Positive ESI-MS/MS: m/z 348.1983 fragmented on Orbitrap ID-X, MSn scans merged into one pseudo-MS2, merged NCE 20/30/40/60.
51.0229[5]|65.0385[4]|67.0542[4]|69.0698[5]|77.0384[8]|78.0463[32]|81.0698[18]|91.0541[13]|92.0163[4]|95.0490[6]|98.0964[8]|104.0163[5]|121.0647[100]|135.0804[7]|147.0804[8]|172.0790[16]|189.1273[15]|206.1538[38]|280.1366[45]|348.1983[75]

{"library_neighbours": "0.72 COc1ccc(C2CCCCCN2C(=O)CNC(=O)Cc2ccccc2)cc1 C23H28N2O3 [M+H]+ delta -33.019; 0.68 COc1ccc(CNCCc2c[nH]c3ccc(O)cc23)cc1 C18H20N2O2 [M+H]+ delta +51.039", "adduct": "[M+H]+", "formula": "C20H29NO2S", "fragments": "280.1366 C15H22NO2S+, 206.1538 C13H20NO+, 121.0647 C8H9O+, 81.0698 C6H9+, 78.0463 C6H6+", "rdbe": "7", "smiles": "COc1ccc(C2CCCCN(C(=O)CSC3CCCC3)C2)cc1"}
